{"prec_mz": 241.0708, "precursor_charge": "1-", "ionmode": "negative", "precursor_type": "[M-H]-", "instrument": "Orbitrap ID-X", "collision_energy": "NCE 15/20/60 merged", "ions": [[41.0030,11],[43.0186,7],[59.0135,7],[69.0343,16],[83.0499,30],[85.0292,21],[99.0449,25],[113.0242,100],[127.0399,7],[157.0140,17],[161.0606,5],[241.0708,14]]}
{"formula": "C11H14O6", "smiles": "CC=CC1OC2=C(C(=O)OC2(C)O)C(O)C1O", "name": "Massarilactone D", "reported_from": "Carpobrotus edulis"}
